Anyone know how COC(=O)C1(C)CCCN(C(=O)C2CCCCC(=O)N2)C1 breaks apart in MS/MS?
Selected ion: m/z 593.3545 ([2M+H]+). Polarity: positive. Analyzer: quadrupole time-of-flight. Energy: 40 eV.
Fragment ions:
112.077 (2) <C6H10NO+> | 158.119 (13) <C8H16NO2+> | 237.161 (3) <C13H21N2O2+> | 297.182 (100) <C15H25N2O4+>
